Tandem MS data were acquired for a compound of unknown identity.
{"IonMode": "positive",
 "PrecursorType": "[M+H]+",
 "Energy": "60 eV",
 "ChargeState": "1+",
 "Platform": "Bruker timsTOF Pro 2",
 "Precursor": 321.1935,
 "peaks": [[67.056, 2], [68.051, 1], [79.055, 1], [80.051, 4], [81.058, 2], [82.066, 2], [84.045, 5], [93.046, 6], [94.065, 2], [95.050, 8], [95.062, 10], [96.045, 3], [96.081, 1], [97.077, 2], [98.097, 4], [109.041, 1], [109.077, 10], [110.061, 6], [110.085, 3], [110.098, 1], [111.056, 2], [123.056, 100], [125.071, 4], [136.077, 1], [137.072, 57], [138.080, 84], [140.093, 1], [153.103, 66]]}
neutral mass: 320.1848
precursor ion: C16H25N4O3+
fragments: 153.103 C8H13N2O+; 138.080 C7H10N2O+; 123.056 C6H7N2O+
formula: C16H24N4O3
rdbe: 7
groups: imide; methoxy; urea; pyrazole
smiles: CCc1nn(C)c(OC)c1CN1C(=O)C2CCCCCN2C1=O
